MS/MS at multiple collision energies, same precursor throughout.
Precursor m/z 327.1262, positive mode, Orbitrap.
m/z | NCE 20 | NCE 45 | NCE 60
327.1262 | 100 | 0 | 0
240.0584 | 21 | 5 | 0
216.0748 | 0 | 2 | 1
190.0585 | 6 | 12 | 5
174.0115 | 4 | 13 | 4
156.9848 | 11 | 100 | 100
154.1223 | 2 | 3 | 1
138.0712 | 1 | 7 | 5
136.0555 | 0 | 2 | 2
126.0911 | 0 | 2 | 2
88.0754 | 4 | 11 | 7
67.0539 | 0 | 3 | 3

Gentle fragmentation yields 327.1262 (C16H21ClFN2O2+) as the main ion, while stronger fragmentation makes 156.9848 (C7H3ClFO+) the main ion.
Q: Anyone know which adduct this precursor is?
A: [M+H]+
Q: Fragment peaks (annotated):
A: 240.0584 C12H12ClFNO+; 174.0115 C7H6ClFNO+; 156.9848 C7H3ClFO+; 88.0754 C4H10NO+
Q: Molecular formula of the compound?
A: C16H20ClFN2O2
Q: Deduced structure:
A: O=C(NCC1(N2CCOCC2)CCC1)c1c(F)cccc1Cl
